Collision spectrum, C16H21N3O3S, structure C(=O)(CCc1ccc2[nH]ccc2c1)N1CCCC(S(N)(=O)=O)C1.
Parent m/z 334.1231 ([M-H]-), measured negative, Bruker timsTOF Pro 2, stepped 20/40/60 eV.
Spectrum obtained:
78.9740 (33, HNO2S-), 79.9803 (45, H2NO2S-), 163.0539 (100, C5H11N2O2S-), 253.1339 (12, C16H17N2O-), 334.1195 (94)
Collision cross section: 188.0
